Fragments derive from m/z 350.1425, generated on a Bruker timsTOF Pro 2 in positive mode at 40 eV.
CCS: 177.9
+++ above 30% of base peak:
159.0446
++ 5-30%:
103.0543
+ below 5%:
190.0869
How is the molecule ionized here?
[M+H]+
Candidate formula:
C18H23NO4S
Which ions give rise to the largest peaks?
159.0446 C10H7O2+, 103.0543 C8H7+
SMILES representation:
Cc1c(C(=O)N(C)C2CCCCC2S(C)(=O)=O)oc2ccccc12
